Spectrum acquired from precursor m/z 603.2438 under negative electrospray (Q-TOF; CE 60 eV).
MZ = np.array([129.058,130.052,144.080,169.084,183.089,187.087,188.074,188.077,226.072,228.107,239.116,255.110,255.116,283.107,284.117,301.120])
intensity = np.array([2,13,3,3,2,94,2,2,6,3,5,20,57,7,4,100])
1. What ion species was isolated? [2M-H]-
2. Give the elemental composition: C16H18N2O4
3. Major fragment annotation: 301.120 C16H17N2O4-; 255.116 C15H15N2O2-; 187.087 C11H11N2O-
4. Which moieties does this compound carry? carboxylic acid, amide, alcohol, benzene ring, indole, pyrrolidine
5. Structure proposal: N1(C(=O)c2cc3c(CC)cccc3[nH]2)CCC(O)(C(=O)O)C1
